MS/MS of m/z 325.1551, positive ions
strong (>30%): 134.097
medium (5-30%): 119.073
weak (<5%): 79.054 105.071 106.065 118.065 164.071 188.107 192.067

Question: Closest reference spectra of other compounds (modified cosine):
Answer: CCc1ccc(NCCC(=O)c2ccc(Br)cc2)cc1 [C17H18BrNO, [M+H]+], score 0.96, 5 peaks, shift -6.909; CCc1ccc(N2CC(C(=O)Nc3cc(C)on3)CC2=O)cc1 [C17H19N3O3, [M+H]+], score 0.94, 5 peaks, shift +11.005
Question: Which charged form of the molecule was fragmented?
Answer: [M+H]+
Question: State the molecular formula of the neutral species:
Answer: C19H20N2O3
Question: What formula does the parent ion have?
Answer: C19H21N2O3+
Question: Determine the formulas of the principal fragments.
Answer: 134.097 C9H12N+, 119.073 C8H9N+, 106.065 C7H8N+
Question: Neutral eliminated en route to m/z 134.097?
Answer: C10H9NO3
Question: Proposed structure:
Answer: CCc1ccc(N2CC(C(=O)Nc3ccc(O)cc3)CC2=O)cc1
Question: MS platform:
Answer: Bruker timsTOF Pro 2
Question: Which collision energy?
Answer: 40 eV
Question: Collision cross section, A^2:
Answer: 184.9
